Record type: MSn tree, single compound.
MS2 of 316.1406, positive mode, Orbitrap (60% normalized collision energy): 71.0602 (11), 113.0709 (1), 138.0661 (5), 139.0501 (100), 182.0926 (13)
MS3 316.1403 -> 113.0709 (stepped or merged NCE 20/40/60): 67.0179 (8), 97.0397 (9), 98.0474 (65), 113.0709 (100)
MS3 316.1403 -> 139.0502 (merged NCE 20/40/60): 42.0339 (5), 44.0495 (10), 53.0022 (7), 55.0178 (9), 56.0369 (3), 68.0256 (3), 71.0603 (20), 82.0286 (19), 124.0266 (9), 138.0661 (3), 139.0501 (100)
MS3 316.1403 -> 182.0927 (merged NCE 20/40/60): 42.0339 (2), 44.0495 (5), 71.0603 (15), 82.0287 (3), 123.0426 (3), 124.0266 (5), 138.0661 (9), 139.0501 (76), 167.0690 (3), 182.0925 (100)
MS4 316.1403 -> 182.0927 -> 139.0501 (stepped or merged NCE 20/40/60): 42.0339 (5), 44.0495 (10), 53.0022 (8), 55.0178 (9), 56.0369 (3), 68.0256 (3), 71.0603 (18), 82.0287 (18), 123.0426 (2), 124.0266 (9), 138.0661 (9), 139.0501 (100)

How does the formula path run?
C15H18N5O3+ -(C10H9N3O2)-> C5H9N2O+
C15H18N5O3+ -(C9H11N3O)-> C6H7N2O2+
C15H18N5O3+ -(C7H6N2O)-> C8H12N3O2+ -(C2H5N)-> C6H7N2O2+
So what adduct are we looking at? [M+H]+
Best-fit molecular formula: C15H17N5O3
Structure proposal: COc1nn(C)cc1C(=O)NCCn1cc(-c2ccco2)cn1
